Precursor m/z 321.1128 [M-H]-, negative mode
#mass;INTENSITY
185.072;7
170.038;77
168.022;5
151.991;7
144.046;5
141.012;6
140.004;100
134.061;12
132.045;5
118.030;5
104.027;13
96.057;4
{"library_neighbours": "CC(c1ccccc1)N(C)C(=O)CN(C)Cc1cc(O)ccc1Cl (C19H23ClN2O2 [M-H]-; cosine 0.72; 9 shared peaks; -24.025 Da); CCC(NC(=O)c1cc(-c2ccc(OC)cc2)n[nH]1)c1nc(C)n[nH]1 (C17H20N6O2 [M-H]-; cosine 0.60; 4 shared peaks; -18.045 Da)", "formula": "C15H19ClN4O2", "smiles": "c1c(O)ccc(Cl)c1CN(C)Cc1nnc2n1CCOCC2", "instrument": "Bruker timsTOF Pro 2", "collision_energy": "60 eV", "ccs": "171.6"}
